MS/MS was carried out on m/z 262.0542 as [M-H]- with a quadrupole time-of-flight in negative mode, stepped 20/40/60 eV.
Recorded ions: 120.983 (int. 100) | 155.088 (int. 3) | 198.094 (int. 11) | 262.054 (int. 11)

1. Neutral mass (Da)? 263.0616
2. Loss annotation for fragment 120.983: C11H9
3. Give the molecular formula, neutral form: C13H13NO3S
4. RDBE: 8
5. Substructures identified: amide; sulfone; benzene ring
6. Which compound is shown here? 2-[(naphthalen-1-yl)methanesulfonyl]acetamide
7. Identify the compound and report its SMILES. NC(=O)CS(=O)(=O)Cc1cccc2ccccc12
